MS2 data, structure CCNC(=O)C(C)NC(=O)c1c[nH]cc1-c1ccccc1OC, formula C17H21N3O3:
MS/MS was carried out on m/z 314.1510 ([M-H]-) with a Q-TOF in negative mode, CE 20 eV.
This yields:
strong (>30%): 314.150 [C17H20N3O3-] 172.077 [C11H10NO-]
medium (5-30%): 141.067 [C6H9N2O2-] 157.053 [C10H7NO-]
weak (<5%): 299.131
Ion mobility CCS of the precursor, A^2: 192.5
